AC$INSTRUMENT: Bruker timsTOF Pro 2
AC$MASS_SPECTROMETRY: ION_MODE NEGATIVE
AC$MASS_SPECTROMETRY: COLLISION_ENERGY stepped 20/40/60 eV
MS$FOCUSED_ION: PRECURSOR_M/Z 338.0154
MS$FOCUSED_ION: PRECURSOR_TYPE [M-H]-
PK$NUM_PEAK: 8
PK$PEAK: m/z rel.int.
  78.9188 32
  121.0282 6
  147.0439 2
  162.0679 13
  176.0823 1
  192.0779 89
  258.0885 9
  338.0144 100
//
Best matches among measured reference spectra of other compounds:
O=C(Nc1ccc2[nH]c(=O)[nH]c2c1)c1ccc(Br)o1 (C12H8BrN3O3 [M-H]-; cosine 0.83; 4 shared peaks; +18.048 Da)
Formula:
C13H14BrN3O3
Mass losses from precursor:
BrH (hydrogen bromide) to 258.0885
2D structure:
O=C(Nc1cc(C2CCCOC2)[nH]n1)c1ccc(Br)o1
